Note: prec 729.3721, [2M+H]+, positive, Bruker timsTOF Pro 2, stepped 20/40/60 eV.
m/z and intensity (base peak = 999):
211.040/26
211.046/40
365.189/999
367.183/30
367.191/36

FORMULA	C19H28N2O3S
FRAGMENTS	365.189 C19H29N2O3S+
SMILES	Cc1cc(S(C)(=O)=O)cc(C(=O)N2CCCCC2C2CCNC2)c1C
NAME	1-(5-methanesulfonyl-2,3-dimethylbenzoyl)-2-(pyrrolidin-3-yl)piperidine
